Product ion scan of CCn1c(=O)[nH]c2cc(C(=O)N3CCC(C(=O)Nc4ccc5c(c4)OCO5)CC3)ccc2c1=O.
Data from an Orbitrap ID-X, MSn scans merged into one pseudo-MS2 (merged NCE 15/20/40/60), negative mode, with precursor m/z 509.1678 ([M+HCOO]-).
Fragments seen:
189.067,100 <C10H9N2O2->
463.163,56 <C24H23N4O6->
326.115,41 <C17H16N3O4->
161.036,35 <C8H5N2O2->
41.998,19 <CNO->
232.073,18 <C11H10N3O3->
134.025,14 <C7H4NO2->
136.040,9 <C7H6NO2->
